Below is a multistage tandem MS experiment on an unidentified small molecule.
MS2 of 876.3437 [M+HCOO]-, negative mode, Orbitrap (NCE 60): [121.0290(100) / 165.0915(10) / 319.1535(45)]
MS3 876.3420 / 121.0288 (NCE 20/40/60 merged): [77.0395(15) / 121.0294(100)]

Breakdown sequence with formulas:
C46H54NO16-, minus C39H49NO14 gives C7H5O2-
1. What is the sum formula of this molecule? C45H53NO14
2. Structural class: Lipids and lipid-like molecules > Prenol lipids > Diterpenoids
3. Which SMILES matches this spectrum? CC=C(C)C(=O)NC(c1ccccc1)C(O)C(=O)OC1CC2(O)C(OC(=O)c3ccccc3)C3C4(OC(C)=O)COC4CC(O)C3(C)C(=O)C(OC(C)=O)C(=C1C)C2(C)C
4. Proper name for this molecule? Cephalomannine
